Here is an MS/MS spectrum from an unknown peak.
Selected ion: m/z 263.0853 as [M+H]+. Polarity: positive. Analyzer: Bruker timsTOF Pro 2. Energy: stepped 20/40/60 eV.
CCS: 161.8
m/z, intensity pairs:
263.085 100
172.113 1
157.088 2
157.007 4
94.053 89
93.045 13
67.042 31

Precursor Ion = C13H15N2O2S+
Fragments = 157.007 C5H5N2O2S+; 94.053 C5H6N2+; 93.045 C5H5N2+
Formula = C13H14N2O2S
Rdbe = 8
Groups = aniline nitrogen, sulfonamide, benzene ring, pyridine
Smiles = n1cccc(NS(=O)(=O)c2ccc(C)cc2C)c1
Name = 2,4-dimethyl-N-(pyridin-3-yl)benzene-1-sulfonamide
